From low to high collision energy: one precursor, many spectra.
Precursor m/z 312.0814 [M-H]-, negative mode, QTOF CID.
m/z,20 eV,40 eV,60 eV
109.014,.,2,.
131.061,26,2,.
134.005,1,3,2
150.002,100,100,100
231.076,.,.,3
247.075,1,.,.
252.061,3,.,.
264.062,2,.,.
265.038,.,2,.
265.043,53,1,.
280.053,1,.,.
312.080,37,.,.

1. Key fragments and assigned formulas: 265.043 C15H9N2OS-; 150.002 C7H4NOS-; 131.061 C8H7N2-
2. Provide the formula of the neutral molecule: C16H15N3O2S
3. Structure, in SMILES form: CONC(=O)c1ccccc1SCc1cn2ccccc2n1
